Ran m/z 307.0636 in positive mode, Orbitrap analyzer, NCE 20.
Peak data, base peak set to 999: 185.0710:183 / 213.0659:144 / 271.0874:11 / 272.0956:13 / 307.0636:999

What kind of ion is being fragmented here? [M+H]+. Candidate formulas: C13H8F2N4O3 (-0.4 ppm), C18H11ClN2O (+1.1 ppm), C14H12FN2O3P (-2.1 ppm), C9H12F5N2O2P (+2.2 ppm); 38 CHNOPSFCl formulas within 5 ppm. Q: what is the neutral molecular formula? C18H11ClN2O. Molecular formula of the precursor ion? C18H12ClN2O+. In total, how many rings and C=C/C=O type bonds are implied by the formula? 14. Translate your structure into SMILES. O=C(c1ccccc1Cl)c1nccc2c1[nH]c1ccccc12.
